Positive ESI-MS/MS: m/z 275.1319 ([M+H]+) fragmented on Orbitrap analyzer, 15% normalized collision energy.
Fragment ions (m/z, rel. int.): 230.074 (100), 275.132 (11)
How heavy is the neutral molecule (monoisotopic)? 274.1237. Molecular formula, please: C16H19ClN2. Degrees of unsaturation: 8. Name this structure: Dexchlorpheniramine. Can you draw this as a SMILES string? c1cc(C(CCN(C)C)c2ccccn2)ccc1Cl.
